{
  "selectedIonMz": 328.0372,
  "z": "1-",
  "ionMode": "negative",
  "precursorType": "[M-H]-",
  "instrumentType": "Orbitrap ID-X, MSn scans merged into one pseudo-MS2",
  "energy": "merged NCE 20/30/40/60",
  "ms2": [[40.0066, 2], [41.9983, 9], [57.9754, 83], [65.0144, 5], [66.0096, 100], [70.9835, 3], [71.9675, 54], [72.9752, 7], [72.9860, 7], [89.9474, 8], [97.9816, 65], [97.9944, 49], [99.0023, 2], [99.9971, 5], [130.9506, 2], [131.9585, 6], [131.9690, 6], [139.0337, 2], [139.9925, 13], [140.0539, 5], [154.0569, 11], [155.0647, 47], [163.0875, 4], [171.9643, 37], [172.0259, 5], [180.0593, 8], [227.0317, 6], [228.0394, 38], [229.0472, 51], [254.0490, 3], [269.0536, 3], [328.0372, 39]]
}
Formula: C11H15N5OS3
Smiles: CC(C)(C)c1csc(NC(=O)CSc2nnc(N)s2)n1
